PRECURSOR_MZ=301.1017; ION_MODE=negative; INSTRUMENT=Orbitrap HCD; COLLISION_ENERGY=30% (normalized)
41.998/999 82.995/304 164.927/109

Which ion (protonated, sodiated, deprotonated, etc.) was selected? [M-H]-. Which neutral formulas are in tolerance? C16H18N2O2S (+0.3 ppm), C16H15F5 (-1.4 ppm), C13H16F2N2O4 (+3.8 ppm); 23 CHNOPSFCl formulas within 5 ppm. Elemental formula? C16H18N2O2S. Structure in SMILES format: CCc1ccc(C(=O)NCCNC(=O)c2cccs2)cc1.
